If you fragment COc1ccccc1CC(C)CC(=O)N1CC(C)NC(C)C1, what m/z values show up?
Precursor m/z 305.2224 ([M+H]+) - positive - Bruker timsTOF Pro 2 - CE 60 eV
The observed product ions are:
91.0549 = 1.00 "C7H7+"; 121.0658 = 0.40 "C8H9O+"; 158.0735 = 0.17 "C11H10O+"; 115.0550 = 0.10 "C9H7+"; 115.1240 = 0.07 "C6H15N2+"; 98.0968 = 0.06 "C6H12N+"; 93.0702 = 0.06 "C7H9+"; 141.0709 = 0.05 "C11H9+"; 129.0706 = 0.04 "C10H9+"; 77.0393 = 0.04 "C6H5+"; 130.0784 = 0.03 "C10H10+"; 128.0629 = 0.03 "C10H8+"; 105.0706 = 0.03 "C8H9+"; 143.0502 = 0.03
